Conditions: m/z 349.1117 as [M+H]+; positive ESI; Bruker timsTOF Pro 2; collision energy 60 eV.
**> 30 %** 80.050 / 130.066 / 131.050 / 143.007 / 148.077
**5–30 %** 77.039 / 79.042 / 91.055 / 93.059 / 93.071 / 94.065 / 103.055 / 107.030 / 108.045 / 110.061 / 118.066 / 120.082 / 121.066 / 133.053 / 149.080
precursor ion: C18H19ClFN2O2+
fragments: 143.007 C7H5ClF+; 110.061 C6H8NO+; 107.030 C7H4F+; 94.065 C6H8N+; 91.055 C7H7+; 77.039 C6H5+
diagnostic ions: 91.055 = benzyl/tropylium; 77.039 = phenyl
formula: C18H18ClFN2O2
smiles: CN(C(=O)Cc1ccc(F)cc1Cl)C1CCOC1c1cccnc1
